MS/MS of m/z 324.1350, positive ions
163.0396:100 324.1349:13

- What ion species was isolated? [M+H]+
- what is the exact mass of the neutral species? 323.1270
- Which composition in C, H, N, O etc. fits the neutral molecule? C18H17N3O3
- Give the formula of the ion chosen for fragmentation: C18H18N3O3+
- Proposed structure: c1ccc(C(=O)N(CCC#N)Cc2ccccn2)c2c1OCCO2
- Assigned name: N-(2-cyanoethyl)-N-[(pyridin-2-yl)methyl]-2,3-dihydro-1,4-benzodioxine-5-carboxamide
- Instrument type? Bruker timsTOF Pro 2
- Which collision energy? 20 eV
- CCS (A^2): 171.6
